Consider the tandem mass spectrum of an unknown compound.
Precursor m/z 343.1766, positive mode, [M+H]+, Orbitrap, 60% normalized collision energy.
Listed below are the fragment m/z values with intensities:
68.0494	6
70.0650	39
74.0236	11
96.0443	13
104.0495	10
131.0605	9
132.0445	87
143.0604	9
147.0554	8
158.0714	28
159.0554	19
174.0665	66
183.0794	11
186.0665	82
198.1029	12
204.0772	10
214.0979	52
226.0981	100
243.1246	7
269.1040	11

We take [M+H]+, so the intact neutral weighs 343.1766 - 1.0073 = 342.1693 Da.
Of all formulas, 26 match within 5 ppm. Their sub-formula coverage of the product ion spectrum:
C18H22N4O3 +0.4 ppm, 100%
C12H23N8O2P +3.4 ppm, 75%
C11H19FN10O2 +4.9 ppm, 86%
Taking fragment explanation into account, C18H22N4O3 ranks highest (+0.4 ppm; RDBE 10).
Assign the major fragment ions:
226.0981 C13H12N3O+, loss of C5H11NO2
214.0979 C12H12N3O+, loss of C6H11NO2
186.0665 C10H8N3O+, loss of C8H15NO2
174.0665 C9H8N3O+, loss of C9H15NO2
132.0445 C8H6NO+, loss of C10H17N3O2
Bond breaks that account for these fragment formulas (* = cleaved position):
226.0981 *CC(C*)Cn1nc(-c2cccnc2)ccc1=O
186.0665 *Cn1nc(-c2cccnc2)ccc1=O
174.0665 *n1nc(-c2cccnc2)ccc1=O
Our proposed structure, C(=O)(OC(C)(C)C)N1CC(Cn2nc(-c3cccnc3)ccc2=O)C1, matches the formula C18H22N4O3.
